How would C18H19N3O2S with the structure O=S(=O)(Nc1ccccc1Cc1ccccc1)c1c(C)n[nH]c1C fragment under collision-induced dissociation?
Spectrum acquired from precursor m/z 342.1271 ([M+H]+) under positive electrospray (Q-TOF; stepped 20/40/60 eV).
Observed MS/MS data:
91.0545; 19 [C7H7+]
95.0607; 13 [C5H7N2+]
96.0685; 39 [C5H8N2+]
106.0656; 20 [C7H8N+]
159.0227; 21
165.0705; 11 [C13H9+]
167.0757; 13
168.0806; 7
180.0810; 8 [C13H10N+]
182.0968; 45 [C13H12N+]
183.1046; 100 [C13H13N+]
342.1273; 59 [C18H20N3O2S+]
Collision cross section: 171.2
